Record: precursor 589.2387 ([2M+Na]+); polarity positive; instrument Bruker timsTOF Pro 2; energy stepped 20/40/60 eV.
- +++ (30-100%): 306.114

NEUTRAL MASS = 283.1242
FORMULA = C14H21NO3S
PRECURSOR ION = C28H42N2NaO6S2+
